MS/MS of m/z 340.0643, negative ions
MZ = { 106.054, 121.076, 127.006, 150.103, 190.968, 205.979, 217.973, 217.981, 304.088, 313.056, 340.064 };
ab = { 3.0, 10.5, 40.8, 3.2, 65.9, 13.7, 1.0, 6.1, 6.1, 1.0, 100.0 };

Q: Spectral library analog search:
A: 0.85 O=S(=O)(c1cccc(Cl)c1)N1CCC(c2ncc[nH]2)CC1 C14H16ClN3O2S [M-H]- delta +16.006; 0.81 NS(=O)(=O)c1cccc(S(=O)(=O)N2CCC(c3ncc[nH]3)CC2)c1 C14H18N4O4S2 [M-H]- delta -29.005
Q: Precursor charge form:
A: [M-H]-
Q: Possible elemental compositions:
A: C13H16ClN5O2S (+0.7 ppm), C9H14F6N3O2P (-3.5 ppm), C10H14ClF6N3O (-4.1 ppm), C9H18ClF2NO8 (+7.8 ppm); 94 CHNOPSFCl formulas within 10 ppm
Q: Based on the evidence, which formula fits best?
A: C13H16ClN5O2S
Q: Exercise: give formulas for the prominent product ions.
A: 304.088 C13H14N5O2S-; 217.981 C6H5ClN3O2S-; 205.979 C5H5ClN3O2S-; 190.968 C5H4ClN2O2S-; 150.103 C8H12N3-; 127.006 C5H4ClN2-; 121.076 C7H9N2-
Q: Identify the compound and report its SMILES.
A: Nc1ncc(Cl)cc1S(=O)(=O)N1CCC(c2ncc[nH]2)CC1
Q: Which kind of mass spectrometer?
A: Bruker timsTOF Pro 2
Q: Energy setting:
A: 20/40/60 eV combined
Q: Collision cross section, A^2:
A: 182.4
